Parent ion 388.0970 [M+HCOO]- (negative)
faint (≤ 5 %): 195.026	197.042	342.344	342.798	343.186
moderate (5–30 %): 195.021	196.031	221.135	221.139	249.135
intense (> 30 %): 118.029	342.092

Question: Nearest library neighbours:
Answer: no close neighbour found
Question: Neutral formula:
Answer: C17H17N3O3S
Question: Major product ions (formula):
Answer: 342.092 C17H16N3O3S-; 118.029 C7H4NO-
Question: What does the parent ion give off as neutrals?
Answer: CH2O2 (formic acid from the adduct) to 342.092
Question: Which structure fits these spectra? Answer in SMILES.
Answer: N#Cc1cccc(OCCN2CCc3cc(S(N)(=O)=O)ccc32)c1
Question: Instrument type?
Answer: Bruker timsTOF Pro 2
Question: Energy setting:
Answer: stepped 20/40/60 eV
Question: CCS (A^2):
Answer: 265.2
